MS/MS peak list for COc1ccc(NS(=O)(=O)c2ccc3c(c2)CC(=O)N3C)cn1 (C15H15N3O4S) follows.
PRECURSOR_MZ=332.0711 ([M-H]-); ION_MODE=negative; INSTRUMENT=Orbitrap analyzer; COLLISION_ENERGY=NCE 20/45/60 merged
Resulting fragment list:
strong, >30% at m/z 210.022 332.073 146.061.
medium, 5-30% at m/z 317.049.
weak, <5% at m/z 173.071 120.082.
